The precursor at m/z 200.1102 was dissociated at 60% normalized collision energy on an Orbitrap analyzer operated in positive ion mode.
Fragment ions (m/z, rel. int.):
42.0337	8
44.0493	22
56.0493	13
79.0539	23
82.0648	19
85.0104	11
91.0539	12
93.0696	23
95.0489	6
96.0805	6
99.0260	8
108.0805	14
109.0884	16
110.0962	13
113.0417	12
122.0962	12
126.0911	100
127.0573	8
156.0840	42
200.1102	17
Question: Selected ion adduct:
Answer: [M+H]+
Question: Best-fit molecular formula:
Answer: C10H17NOS
Question: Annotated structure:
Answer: CC1OC2(CS1)CN1CCC2CC1
Question: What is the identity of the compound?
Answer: Cevimeline
